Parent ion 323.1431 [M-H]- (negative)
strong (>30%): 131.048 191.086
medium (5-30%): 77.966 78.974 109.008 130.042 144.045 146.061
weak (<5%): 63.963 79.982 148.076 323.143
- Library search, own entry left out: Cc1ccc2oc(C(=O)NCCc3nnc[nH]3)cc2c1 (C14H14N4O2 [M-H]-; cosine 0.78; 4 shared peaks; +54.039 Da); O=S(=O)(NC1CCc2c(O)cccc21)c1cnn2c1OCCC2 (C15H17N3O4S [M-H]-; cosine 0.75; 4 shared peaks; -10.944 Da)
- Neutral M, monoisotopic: 324.1508
- Candidate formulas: C16H24N2O3S (-1.2 ppm), C10H25N6O2PS (+2.0 ppm), C11H19F3N6O2 (-5.5 ppm), C12H23F2N4O2P (-7.1 ppm), C15H27Cl2FN2 (-9.7 ppm); 42 CHNOPSFCl formulas within 10 ppm
- Formula: C16H24N2O3S
- Write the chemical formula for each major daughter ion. 146.061 C9H8NO-; 131.048 C9H7O-; 130.042 C9H6O-; 109.008 CH5N2O2S-; 78.974 HNO2S-
- Give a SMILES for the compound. CN(C1CCCCC1)S(=O)(=O)NC1CCc2c(O)cccc21
- Instrument: Bruker timsTOF Pro 2
- Collision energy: 40 eV
- CCS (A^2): 180.6
